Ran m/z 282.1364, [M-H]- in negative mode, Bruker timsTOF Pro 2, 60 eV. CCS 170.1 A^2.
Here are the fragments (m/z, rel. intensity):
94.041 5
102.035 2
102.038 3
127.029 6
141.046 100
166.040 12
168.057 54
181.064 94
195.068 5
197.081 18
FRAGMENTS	168.057 C10H6N3-, 166.040 C10H4N3-, 141.046 C9H5N2-
FORMULA	C15H17N5O
GROUPS	nitrile; urea; benzene ring; imidazole
SMILES	CC(C)NC(=O)NCc1nc(-c2cccc(C#N)c2)c[nH]1
